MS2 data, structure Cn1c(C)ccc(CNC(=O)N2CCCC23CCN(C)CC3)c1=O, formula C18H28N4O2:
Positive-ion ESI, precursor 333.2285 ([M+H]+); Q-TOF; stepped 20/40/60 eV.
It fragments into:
95.086:6 108.081:5 112.113:5 136.077:52 138.129:6 153.103:4 155.155:100 179.082:3 181.135:15 333.229:25
